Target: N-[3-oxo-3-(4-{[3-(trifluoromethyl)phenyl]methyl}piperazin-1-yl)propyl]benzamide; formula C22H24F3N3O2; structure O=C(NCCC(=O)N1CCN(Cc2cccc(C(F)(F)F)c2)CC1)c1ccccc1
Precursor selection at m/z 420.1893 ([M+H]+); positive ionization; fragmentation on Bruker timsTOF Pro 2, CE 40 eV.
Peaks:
strong (>30%): 105.034 245.126
medium (5-30%): 77.039 85.077 134.061 159.042 176.071 299.137
weak (<5%): 122.060 202.085 256.095 271.106
